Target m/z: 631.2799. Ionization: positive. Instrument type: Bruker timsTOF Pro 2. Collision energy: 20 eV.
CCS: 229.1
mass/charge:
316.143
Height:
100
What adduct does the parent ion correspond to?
[2M+H]+
Anyone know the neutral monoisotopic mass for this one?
315.1365
Anyone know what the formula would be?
C12H21N5O3S
Which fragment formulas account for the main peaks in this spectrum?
316.143 C12H22N5O3S+
